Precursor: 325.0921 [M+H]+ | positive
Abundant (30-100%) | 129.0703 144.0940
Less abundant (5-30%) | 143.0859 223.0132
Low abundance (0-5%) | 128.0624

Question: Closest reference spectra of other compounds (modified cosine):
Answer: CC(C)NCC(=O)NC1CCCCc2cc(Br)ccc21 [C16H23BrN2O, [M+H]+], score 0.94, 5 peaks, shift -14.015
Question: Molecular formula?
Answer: C15H21BrN2O
Question: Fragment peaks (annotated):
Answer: 223.0132 C11H12Br+; 144.0940 C11H12+; 143.0859 C11H11+; 129.0703 C10H9+
Question: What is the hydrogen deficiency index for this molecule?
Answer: 6
Question: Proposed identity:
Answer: N-{2-bromo-6,7,8,9-tetrahydro-5H-benzo[7]annulen-5-yl}-2-(dimethylamino)acetamide
Question: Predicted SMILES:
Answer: CN(C)CC(=O)NC1CCCCc2cc(Br)ccc21
Question: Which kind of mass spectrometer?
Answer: Bruker timsTOF Pro 2
Question: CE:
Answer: 40 eV
Question: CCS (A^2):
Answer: 239.2
